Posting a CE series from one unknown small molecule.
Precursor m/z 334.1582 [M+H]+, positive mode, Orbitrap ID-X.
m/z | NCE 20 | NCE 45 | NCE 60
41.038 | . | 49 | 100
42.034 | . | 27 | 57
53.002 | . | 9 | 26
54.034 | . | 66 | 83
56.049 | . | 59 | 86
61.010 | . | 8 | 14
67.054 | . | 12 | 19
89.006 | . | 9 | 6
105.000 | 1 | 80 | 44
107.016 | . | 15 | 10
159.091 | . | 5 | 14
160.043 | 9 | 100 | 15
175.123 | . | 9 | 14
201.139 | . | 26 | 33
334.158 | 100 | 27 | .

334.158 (C17H24N3O2S+) rules the low-energy spectrum, and 41.038 (C3H5+) rules the high-energy one.
fragments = 201.139 C13H17N2+; 175.123 C11H15N2+; 160.043 C6H10NO2S+; 159.091 C10H11N2+; 107.016 C3H7O2S+; 105.000 C3H5O2S+; 61.010 C2H5S+; 56.049 C3H6N+
formula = C17H23N3O2S
smiles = C1CC1S(=O)(=O)N1CC(n2c(C(C)(C)C)nc3ccccc32)C1
